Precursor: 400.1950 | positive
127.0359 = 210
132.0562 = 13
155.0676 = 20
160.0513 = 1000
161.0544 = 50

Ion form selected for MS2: [M+H]+. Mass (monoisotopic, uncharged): 399.1871. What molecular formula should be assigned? C21H23F2N5O. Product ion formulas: 160.0513 C8H6N3O+, 127.0359 C7H5F2+. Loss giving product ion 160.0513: C13H18F2N2. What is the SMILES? CCC(c1ccc(F)cc1F)N1CCN(C(=O)c2cnn3ccc(C)nc23)CC1. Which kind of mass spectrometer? Bruker timsTOF Pro 2. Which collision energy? 40 eV. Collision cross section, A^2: 197.5.
